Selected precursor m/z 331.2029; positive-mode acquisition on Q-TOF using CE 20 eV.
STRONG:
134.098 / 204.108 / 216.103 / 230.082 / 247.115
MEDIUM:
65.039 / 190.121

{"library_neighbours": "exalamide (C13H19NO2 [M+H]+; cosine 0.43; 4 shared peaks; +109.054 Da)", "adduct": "[M+H]+", "candidate_formulas": "C13H28F2N2O5 (-3.0 ppm), C19H26N2O3 (+3.9 ppm), C13H27N6O2P (+7.0 ppm), C12H23FN8O2 (+8.6 ppm), C16H28ClFN4 (-9.2 ppm); 26 CHNOPSFCl formulas within 10 ppm", "formula": "C19H26N2O3", "fragments": "216.103 C13H14NO2+; 134.098 C9H12N+; 65.039 C5H5+", "smiles": "COCC(NC(=O)N1Cc2ccc(OC)cc2C2(CC2)C1)C1CC1"}
